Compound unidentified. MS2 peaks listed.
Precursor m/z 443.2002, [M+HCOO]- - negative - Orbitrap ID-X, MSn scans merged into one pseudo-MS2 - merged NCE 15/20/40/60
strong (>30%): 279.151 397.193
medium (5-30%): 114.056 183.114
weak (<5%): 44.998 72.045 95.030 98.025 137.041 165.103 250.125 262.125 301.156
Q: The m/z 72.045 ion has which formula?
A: C3H6NO-
Q: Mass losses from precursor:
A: CH2O2 (formic acid from the adduct) to 397.193
Q: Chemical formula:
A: C23H27FN2O3
Q: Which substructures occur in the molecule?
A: amide, alcohol, benzene ring, piperidine, aryl fluoride
Q: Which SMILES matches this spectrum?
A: CC(O)(CNC(=O)C1CCCN(C(=O)Cc2ccccc2)C1)c1ccc(F)cc1
